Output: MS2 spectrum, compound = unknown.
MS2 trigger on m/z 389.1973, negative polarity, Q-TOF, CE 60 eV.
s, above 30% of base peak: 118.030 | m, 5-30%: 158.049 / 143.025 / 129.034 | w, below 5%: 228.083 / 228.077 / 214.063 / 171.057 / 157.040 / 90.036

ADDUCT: [M-H]-
FORMULA: C23H26N4O2
GROUPS: amide; methoxy; tertiary amine; benzene ring; piperazine; pyrazole
SMILES: COc1ccc(-c2cc(C(=O)N3CCN(C)CC3Cc3ccccc3)[nH]n2)cc1
